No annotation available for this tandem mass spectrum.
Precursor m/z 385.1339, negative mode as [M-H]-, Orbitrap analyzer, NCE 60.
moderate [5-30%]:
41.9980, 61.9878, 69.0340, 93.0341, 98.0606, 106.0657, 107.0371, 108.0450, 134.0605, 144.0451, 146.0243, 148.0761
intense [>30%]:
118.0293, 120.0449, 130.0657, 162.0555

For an [M-H]- ion, the uncharged species has mass 385.1339 + 1.0073 = 386.1412 Da.
The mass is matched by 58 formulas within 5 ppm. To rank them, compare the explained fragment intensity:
C19H22N4O3S -0.2 ppm, 100%
C18H24ClFN2O4 +0.8 ppm, 100%
C16H20F2N4O5 +2.6 ppm, 100%
Tie-break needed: C19H22N4O3S = C16H20F2N4O5 on fragment coverage. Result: C19H22N4O3S (-0.2 ppm, RDBE 11).
Peak-by-peak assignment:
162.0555 C9H8NO2-, loss of C10H13N3OS
146.0243 C8H4NO2-, loss of C11H17N3OS
134.0605 C8H8NO-, loss of C11H13N3O2S
130.0657 C9H8N-, loss of C10H13N3O3S
120.0449 C7H6NO-, loss of C12H15N3O2S
118.0293 C7H4NO-, loss of C12H17N3O2S
108.0450 C6H6NO-, loss of C13H15N3O2S
106.0657 C7H8N-, loss of C12H13N3O3S
98.0606 C5H8NO-, loss of C14H13N3O2S
We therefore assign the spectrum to C(=O)(CN1C(=O)C(C)Oc2ccccc21)NC1CCN(c2nccs2)CC1, a compound of formula C19H22N4O3S.
